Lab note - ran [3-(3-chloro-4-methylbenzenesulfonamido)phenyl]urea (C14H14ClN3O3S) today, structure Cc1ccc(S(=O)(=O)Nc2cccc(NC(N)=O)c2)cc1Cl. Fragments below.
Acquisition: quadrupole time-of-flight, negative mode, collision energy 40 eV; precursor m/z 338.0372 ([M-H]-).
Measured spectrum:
106.054:24 107.061:53 125.016:80 140.027:32 164.027:255 187.971:48 188.978:354 190.043:122 203.989:999 231.069:42 295.031:511 321.011:31
CCS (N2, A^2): 175.4
